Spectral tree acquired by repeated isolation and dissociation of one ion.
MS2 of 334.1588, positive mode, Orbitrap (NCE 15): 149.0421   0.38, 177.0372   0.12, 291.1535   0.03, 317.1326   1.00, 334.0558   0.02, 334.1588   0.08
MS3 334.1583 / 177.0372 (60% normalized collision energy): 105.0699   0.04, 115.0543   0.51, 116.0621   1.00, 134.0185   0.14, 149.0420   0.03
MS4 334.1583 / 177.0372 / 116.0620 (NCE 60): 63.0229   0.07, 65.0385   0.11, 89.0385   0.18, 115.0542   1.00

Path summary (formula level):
C17H24N3O2S+, minus C7H15N3O gives C10H9OS+, minus CHOS gives C9H8+
{"adduct": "[M+H]+", "formula": "C17H23N3O2S", "smiles": "C1CC(C(=O)N2CCCC(CNC(N)=O)C2)c2ccccc2S1"}
